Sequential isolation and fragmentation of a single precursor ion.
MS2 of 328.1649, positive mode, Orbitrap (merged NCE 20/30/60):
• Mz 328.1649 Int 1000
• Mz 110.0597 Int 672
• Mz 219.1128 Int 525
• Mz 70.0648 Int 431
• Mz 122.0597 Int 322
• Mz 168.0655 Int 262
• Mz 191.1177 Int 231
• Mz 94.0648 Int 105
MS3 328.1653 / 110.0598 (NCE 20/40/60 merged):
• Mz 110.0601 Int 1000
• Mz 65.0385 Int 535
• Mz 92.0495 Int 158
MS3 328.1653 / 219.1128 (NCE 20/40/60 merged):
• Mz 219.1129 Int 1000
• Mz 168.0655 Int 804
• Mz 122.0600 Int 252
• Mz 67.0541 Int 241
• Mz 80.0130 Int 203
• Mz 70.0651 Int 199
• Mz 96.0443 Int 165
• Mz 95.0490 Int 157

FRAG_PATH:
C18H22N3O3+, minus C12H14N2O2 gives C6H8NO+
C18H22N3O3+, minus C6H7NO gives C12H15N2O2+
What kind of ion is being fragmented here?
[M+H]+
Candidate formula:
C18H21N3O3
Candidate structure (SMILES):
Cc1ccc(OC2CCN(C(=O)c3noc4c3CCCC4)C2)nc1
